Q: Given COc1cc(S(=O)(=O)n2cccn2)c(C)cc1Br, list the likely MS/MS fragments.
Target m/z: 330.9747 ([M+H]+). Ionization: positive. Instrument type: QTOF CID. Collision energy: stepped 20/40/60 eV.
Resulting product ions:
dominant, 30-100%: 198.976 / 105.033 / 77.039
intermediate, 5-30%: 91.054 / 90.046 / 262.938 / 168.965 / 89.038 / 120.057
Collision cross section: 161.3
